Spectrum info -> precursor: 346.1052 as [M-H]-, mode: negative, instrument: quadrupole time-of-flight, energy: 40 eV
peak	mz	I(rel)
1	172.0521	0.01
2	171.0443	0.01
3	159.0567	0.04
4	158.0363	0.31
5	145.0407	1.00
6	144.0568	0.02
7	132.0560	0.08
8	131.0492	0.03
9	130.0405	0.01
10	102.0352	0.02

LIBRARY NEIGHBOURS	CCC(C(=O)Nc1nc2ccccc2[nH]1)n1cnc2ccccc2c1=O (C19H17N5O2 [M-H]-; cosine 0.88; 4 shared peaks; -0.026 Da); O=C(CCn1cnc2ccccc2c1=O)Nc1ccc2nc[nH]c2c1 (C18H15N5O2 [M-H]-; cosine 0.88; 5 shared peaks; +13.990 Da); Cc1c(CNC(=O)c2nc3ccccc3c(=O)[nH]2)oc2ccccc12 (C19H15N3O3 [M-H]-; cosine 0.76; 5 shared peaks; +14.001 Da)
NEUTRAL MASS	347.1131
CANDIDATE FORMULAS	C17H13N7O2 (-1.7 ppm), C14H22NO7P (-2.6 ppm), C13H21ClF3NO4 (+3.9 ppm), C10H18N7O5P (+5.1 ppm), C15H20F2NO4P (+7.7 ppm); 78 CHNOPSFCl formulas within 10 ppm
FORMULA	C17H13N7O2
FRAGMENTS	159.0567 C9H7N2O-, 145.0407 C8H5N2O-
NAME	2-(4-oxo-3,4-dihydroquinazolin-3-yl)-N-[4-(1H-1,2,3,4-tetrazol-1-yl)phenyl]acetamide
SMILES	O=C(Cn1cnc2ccccc2c1=O)Nc1ccc(-n2cnnn2)cc1
